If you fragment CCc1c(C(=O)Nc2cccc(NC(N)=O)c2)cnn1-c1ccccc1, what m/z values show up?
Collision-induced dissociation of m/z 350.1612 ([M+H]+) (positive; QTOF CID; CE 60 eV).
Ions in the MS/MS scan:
199.087:100 C12H11N2O+;184.064:100;183.056:25 C11H7N2O+;171.056:9 C10H7N2O+;156.069:39 C10H8N2+;155.061:13 C10H7N2+;145.078:12 C9H9N2+;145.052:9;144.081:12;132.081:25;130.066:16;129.058:9;117.058:16;116.050:25;104.050:8 C7H6N+;77.039:25 C6H5+.
CCS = 178.4
